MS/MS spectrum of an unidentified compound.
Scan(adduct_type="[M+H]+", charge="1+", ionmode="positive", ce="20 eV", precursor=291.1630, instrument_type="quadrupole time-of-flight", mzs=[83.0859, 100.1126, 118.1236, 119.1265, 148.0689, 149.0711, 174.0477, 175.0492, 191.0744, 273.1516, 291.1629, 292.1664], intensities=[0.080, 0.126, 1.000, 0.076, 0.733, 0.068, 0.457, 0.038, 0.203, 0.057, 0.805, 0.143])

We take [M+H]+, so the intact neutral weighs 291.1630 - 1.0073 = 290.1557 Da.
Of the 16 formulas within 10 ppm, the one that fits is C12H20F2N4O2 (+1.0 ppm, RDBE 4).
Proposed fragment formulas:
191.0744 C6H9F2N4O+, loss of C6H12O
174.0477 C6H6F2N3O+, loss of C6H15NO
148.0689 C5H8F2N3+, loss of C7H13NO2
118.1236 C6H16NO+, loss of C6H5F2N3O
100.1126 C6H14N+, loss of C6H7F2N3O2
Here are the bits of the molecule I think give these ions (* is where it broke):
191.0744 *NC(=O)Nc1ccn(CC(F)F)n1
174.0477 *C(=O)Nc1ccn(CC(F)F)n1
148.0689 *Nc1ccn(CC(F)F)n1
118.1236 *NC(CO)C(C)(C)C
We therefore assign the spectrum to CC(C)(C)C(CO)NC(=O)Nc1ccn(CC(F)F)n1, a compound of formula C12H20F2N4O2.
